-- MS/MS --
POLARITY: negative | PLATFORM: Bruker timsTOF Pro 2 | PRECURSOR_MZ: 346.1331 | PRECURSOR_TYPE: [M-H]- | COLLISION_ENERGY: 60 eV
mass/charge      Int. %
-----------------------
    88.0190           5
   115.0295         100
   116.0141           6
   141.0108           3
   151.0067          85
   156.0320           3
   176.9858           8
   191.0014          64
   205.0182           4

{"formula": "C18H22ClN3O2", "smiles": "CC1CN(CCC(=O)Nc2ccc(C#N)c(Cl)c2)CC(C2CC2)O1", "name": "N-(3-chloro-4-cyanophenyl)-3-(2-cyclopropyl-6-methylmorpholin-4-yl)propanamide"}
